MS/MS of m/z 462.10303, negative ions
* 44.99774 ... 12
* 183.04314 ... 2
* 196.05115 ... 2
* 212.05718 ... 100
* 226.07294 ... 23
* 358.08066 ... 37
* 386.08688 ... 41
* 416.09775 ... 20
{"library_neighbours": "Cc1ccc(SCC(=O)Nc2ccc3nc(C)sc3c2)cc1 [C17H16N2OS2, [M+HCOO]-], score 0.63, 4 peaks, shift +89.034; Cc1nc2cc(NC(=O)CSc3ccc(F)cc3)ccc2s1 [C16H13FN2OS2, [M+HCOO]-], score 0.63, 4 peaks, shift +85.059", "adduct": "[M+HCOO]-", "formula": "C19H14F3N5O3", "smiles": "O=c1c2nnn(-c3ccccc3)c2ncn1CC(O)c1ccc(OC(F)(F)F)cc1", "instrument": "Orbitrap ID-X", "collision_energy": "NCE 20%"}
